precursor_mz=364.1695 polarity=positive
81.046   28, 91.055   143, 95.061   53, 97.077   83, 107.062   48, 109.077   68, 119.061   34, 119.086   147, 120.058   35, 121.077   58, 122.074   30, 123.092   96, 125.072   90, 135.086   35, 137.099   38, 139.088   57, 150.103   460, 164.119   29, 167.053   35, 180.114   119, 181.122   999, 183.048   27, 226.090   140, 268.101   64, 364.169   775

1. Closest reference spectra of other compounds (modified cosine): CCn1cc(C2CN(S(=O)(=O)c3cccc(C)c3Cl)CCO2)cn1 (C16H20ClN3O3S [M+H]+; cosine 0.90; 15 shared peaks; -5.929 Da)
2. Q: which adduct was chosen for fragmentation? [M+H]+
3. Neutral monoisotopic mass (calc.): 363.1617
4. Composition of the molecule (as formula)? C18H25N3O3S
5. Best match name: 2-(1-ethyl-1H-pyrazol-4-yl)-4-[3-(propan-2-yl)benzenesulfonyl]morpholine
6. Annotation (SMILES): CCn1cc(C2CN(S(=O)(=O)c3cccc(C(C)C)c3)CCO2)cn1
7. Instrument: Bruker timsTOF Pro 2
8. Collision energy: stepped 20/40/60 eV
9. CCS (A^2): 191.5
